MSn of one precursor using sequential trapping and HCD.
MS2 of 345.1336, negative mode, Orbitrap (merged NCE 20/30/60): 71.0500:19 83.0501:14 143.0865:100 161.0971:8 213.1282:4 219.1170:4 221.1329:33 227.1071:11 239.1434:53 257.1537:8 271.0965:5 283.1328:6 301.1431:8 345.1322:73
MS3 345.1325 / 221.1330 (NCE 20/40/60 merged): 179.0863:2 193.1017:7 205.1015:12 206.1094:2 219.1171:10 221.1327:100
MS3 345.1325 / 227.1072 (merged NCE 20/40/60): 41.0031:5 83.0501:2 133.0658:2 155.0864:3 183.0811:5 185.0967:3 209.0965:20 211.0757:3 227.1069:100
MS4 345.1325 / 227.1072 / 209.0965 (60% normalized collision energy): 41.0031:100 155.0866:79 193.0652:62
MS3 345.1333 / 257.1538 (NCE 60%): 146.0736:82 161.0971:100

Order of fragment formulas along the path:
C19H21O6-, minus C2H4O6 gives C17H17-
C19H21O6-, minus C4H6O4 gives C15H15O2-, minus H2O gives C15H13O-
C19H21O6-, minus C2O4 gives C17H21O2-
{"adduct": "[M-H]-", "formula": "C19H22O6", "smiles": "C=C1CC23CC1(O)CCC2C12C=CC(O)C(C)(C(=O)O1)C2C3C(=O)O", "name": "Gibberellins"}
